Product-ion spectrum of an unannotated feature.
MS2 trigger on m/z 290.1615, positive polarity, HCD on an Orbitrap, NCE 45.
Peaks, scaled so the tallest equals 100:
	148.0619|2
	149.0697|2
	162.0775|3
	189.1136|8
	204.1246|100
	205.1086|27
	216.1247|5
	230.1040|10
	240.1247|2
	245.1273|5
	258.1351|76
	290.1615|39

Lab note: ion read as [M+H]+, so M = 290.1615 - 1.0073 = 289.1542 Da.
A 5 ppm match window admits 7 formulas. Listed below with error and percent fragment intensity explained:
C14H19N5O2 +1.2 ppm, 99%
C14H27NOS2 +2.8 ppm, 49%
C9H20ClN9 +4.2 ppm, 17%
Result: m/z 204.1246 explained (C10H14N5+, C14H19N5O2); not explained (C14H27NOS2).
C14H19N5O2 accounts for the largest share of fragment intensity and is selected (+1.2 ppm, RDBE 8).
Fragment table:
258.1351 C13H16N5O+, loss of methanol (CH4O)
230.1040 C11H12N5O+, loss of C3H8O
216.1247 C11H14N5+, loss of C3H6O2
205.1086 C10H13N4O+, loss of C4H7NO
204.1246 C10H14N5+, loss of C4H6O2
189.1136 C10H13N4+, loss of C4H7NO2
Hence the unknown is COCCc1nc(-c2cnc(C3CCCC3)nc2N)no1, corresponding to C14H19N5O2.
